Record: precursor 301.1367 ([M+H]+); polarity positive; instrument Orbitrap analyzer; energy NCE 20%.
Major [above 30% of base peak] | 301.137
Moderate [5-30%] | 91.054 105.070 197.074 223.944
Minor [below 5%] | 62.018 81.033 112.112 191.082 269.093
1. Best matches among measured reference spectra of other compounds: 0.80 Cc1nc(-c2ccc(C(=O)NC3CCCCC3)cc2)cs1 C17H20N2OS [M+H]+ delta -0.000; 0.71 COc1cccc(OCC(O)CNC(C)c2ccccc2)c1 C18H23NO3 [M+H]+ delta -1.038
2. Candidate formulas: C16H22ClFO2 (+0.6 ppm), C17H20N2OS (-0.7 ppm), C9H22ClFN6S (-1.7 ppm), C12H20F4N2S (+3.6 ppm); 16 CHNOPSFCl formulas within 5 ppm
3. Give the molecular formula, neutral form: C17H20N2OS
4. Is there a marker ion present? 91.054 = benzyl/tropylium
5. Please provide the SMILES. CCSc1nc(=O)n(CCc2ccccc2)c2c1CCC2
